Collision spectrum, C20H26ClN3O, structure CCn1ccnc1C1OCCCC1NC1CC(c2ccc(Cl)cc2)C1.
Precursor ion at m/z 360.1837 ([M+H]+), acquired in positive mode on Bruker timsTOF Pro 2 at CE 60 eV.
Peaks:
dominant | 179.1190,151.0875,130.0784,129.0707,128.0630,125.0164,115.0550,110.0845,109.0769,82.0531,81.0452
intermediate | 137.0717,123.0925,123.0560,121.0769,95.0612
Ion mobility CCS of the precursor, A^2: 192.8
